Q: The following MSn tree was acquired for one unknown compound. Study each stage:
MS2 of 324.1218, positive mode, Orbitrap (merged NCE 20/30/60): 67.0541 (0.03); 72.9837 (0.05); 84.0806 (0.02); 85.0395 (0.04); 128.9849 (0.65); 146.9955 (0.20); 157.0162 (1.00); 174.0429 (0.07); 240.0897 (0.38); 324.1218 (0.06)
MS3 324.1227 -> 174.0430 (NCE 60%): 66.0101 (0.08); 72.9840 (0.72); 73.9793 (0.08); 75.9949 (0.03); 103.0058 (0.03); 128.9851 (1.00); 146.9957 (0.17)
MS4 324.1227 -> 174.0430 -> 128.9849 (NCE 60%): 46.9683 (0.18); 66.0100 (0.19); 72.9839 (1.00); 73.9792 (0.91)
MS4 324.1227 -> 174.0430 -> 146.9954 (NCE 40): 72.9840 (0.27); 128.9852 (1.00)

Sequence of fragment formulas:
C14H19ClN5O2+ -(C8H10N2O)-> C6H9ClN3O+ -(C2H7N)-> C4H2ClN2O+
{"adduct": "[M+H]+", "formula": "C14H18ClN5O2", "smiles": "CCn1ncc(Cl)c1C(=O)NC1CCCC1Oc1cn[nH]c1"}
